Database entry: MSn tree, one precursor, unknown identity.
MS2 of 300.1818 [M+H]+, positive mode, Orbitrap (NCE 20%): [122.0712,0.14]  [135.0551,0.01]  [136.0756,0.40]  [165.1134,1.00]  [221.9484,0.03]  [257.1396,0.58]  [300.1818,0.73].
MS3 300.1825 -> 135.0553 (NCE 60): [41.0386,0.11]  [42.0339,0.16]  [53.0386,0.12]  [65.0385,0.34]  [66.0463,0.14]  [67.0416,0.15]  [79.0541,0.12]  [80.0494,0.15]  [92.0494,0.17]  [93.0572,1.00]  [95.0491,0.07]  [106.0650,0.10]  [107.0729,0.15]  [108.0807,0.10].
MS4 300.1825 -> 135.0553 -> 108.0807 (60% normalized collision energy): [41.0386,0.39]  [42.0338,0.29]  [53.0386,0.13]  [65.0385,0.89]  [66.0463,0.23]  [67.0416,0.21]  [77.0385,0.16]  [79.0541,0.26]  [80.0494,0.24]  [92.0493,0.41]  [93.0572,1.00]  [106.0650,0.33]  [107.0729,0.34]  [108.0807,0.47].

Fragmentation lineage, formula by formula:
C16H22N5O+ -(C9H15N3)-> C7H7N2O+
Formula: C16H21N5O
Smiles: Cc1cc(C)c(CNc2ncnc3c2CN(C)CC3)c(=O)[nH]1
